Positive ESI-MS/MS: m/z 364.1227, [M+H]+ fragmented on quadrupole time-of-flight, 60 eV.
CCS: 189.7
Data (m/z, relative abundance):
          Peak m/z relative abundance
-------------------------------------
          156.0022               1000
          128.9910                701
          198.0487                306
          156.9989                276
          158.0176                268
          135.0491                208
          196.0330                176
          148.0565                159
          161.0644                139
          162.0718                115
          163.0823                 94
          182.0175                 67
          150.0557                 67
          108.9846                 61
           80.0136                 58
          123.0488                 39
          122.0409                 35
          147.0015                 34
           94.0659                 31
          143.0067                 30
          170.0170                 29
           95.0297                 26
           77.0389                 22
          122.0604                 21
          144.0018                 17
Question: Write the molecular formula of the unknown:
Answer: C18H19ClFN3O2
Question: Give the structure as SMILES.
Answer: O=C(NC1CCN(c2ccc(F)c(Cl)c2)C1)c1onc2c1CCCC2
